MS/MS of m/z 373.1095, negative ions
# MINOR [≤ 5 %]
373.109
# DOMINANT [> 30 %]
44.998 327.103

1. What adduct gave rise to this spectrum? [M+HCOO]-
2. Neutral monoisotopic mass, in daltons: 328.1106
3. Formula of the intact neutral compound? C15H16N6OS
4. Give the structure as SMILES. Cn1nc(-c2cnccn2)cc1CNC(=O)NCc1cccs1
5. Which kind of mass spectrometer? Orbitrap ID-X
6. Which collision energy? NCE 15
